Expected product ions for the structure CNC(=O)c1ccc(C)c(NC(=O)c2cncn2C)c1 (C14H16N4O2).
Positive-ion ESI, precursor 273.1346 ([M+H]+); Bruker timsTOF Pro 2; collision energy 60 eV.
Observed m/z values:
strong (>30%): 81.0454 109.0401
medium (5-30%): 77.0393 83.0611 104.0498
weak (<5%): 89.0393 91.0546 118.0650
CCS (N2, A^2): 163.5
